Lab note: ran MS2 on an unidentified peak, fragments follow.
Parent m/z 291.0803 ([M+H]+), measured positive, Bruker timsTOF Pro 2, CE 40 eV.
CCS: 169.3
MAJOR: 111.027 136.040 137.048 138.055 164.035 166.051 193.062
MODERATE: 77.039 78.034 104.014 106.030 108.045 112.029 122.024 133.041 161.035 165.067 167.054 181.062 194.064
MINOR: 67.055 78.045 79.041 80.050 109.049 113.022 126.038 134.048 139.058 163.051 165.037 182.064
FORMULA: C14H14N2O3S
GROUPS: ester; amide; methoxy; pyridine; thiophene
NAME: methyl 5-{[2-(thiophen-3-yl)ethyl]carbamoyl}pyridine-3-carboxylate
SMILES: COC(=O)c1cncc(C(=O)NCCc2ccsc2)c1
